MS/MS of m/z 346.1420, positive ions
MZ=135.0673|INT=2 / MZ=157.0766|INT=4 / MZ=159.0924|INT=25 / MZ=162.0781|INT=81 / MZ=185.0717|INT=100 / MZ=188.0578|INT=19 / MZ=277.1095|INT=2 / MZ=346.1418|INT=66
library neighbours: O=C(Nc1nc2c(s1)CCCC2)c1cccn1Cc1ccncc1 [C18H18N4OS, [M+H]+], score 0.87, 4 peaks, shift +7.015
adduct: [M+H]+
neutral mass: 345.1338
formula: C18H15N7O
smiles: O=C(NCc1ccnc2ccccc12)Nc1cccnc1-n1cncn1
instrument: Bruker timsTOF Pro 2
collision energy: 20 eV
ccs: 187.2
